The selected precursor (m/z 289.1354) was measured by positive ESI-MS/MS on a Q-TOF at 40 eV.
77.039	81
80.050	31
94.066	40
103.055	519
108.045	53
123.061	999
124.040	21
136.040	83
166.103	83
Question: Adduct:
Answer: [M+H]+
Question: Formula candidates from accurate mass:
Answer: C11H20F4N2S (-0.7 ppm), C13H18F2N2O3 (-1.5 ppm), C16H17FN2O2 (+2.5 ppm), C9H14F2N8O (+7.8 ppm), C11H20N4O3S (+8.7 ppm); 25 CHNOPSFCl formulas within 10 ppm
Question: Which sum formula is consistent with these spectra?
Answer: C16H17FN2O2
Question: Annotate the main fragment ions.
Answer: 166.103 C10H13FN+; 136.040 C7H6NO2+; 123.061 C8H8F+; 103.055 C8H7+; 77.039 C6H5+
Question: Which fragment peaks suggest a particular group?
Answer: 77.039 = phenyl
Question: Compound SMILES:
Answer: CN(CCc1ccc(F)cc1)Cc1ncccc1C(=O)O
